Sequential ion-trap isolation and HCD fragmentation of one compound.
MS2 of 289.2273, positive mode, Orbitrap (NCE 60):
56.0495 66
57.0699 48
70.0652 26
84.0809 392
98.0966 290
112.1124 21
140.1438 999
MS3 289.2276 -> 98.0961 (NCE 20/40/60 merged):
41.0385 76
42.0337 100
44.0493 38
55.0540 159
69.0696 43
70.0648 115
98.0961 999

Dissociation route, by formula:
C18H29N2O+ -(C12H17NO)-> C6H12N+
Question: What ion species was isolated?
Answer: [M+H]+
Question: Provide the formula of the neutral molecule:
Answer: C18H28N2O
Question: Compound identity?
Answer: Levobupivacaine
Question: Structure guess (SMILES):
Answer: CCCCN1CCCCC1C(=O)Nc1c(C)cccc1C
